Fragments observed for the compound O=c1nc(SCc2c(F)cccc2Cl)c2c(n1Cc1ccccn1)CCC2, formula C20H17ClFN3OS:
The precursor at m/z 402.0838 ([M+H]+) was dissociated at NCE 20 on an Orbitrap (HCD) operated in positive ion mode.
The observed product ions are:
LARGE: 402.0835 [C20H18ClFN3OS+] | MEDIUM: 143.0056 [C7H5ClF+] | SMALL: 259.0772 [C13H13N3OS+]
